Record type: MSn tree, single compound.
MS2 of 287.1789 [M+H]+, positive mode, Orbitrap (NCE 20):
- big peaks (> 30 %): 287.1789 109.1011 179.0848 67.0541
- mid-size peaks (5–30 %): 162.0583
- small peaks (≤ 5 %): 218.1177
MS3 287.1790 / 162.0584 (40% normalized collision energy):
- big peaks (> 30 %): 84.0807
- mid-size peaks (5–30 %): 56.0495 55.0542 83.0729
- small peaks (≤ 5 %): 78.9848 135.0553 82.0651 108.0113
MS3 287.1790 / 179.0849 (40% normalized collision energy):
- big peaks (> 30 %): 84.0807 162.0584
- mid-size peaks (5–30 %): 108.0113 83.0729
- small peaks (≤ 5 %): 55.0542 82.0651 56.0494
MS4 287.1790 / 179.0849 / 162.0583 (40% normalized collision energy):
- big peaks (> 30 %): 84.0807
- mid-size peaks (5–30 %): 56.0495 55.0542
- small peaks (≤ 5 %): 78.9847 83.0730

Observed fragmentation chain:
C14H27N2O2S+, minus C8H15N gives C6H12NO2S+
C14H27N2O2S+, minus C8H12 gives C6H15N2O2S+, minus H3N gives C6H12NO2S+
Formula	C14H26N2O2S
Smiles	C1CCCC12CCC2NC1CCCN(S(C)(=O)=O)C1
